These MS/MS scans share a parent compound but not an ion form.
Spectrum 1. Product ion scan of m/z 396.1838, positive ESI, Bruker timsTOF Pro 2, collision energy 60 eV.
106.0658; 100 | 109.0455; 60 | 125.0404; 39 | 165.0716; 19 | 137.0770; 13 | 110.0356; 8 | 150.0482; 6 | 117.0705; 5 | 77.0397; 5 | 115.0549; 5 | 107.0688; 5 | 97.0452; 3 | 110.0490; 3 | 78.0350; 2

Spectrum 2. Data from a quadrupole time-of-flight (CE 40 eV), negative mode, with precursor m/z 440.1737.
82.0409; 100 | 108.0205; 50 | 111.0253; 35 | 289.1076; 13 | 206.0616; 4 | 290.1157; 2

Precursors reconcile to 395.1765 from 396.1838 as [M+H]+, 395.1755 from 440.1737 as [M+HCOO]-.
Formula	C21H22FN5O2
Fragments	from the [M+HCOO]- precursor, 111.0253 C6H4FO-; 108.0205 C4H2N3O-; 82.0409 C3H4N3-
Smiles	N(C(=O)Nc1ccn(CCc2ccncc2)n1)C1CCCOc2cc(F)ccc21
Name	1-(8-fluoro-2,3,4,5-tetrahydro-1-benzoxepin-5-yl)-3-{1-[2-(pyridin-4-yl)ethyl]-1H-pyrazol-3-yl}urea
